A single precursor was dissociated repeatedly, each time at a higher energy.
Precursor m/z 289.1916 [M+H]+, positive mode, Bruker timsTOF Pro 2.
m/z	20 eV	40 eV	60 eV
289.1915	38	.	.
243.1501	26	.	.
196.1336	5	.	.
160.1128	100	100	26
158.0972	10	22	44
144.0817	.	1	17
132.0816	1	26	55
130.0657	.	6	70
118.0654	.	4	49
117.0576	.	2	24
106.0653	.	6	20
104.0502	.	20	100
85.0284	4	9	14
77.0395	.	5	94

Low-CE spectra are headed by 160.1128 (C11H14N+); high-CE spectra are headed by 104.0502 (C7H6N+).
{"fragments": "243.1501 C15H19N2O+, 160.1128 C11H14N+, 158.0972 C11H12N+, 144.0817 C10H10N+, 132.0816 C9H10N+, 130.0657 C9H8N+, 118.0654 C8H8N+, 117.0576 C8H7N+", "formula": "C17H24N2O2", "smiles": "CCOC1CC1C(=O)NC1CCCN(c2ccccc2)C1"}
